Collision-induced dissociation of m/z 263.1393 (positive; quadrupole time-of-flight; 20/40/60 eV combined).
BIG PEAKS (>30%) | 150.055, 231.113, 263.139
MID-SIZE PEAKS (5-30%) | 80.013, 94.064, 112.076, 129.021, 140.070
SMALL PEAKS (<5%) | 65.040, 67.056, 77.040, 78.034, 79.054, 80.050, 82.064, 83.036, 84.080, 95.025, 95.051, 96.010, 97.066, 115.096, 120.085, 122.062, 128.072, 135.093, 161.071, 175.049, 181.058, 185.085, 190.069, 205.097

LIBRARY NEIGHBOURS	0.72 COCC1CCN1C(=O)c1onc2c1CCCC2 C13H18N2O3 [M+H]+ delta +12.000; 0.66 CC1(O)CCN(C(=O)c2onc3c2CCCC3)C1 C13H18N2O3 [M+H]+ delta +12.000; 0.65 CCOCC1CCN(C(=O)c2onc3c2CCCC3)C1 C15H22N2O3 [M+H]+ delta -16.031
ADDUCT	[M+H-H2O]+
FORMULA	C14H20N2O4
NEUTRAL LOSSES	CH4O (methanol) to 231.113
GROUPS	amide, alcohol, methoxy, pyrrolidine
SMILES	COC1CC(CO)N(C(=O)c2onc3c2CCCC3)C1
